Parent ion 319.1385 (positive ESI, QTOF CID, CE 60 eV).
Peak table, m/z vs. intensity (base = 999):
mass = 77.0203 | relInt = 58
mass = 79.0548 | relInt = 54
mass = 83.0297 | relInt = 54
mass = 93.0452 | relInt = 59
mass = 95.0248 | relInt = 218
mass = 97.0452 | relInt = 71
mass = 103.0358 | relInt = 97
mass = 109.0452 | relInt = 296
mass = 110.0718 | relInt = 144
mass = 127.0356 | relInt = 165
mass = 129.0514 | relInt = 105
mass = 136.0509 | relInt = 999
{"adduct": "[M+H]+", "formula": "C13H17F3N4O2", "smiles": "Cc1nccc(NC(=O)N2CCCC(O)(C(F)(F)F)CC2)n1"}
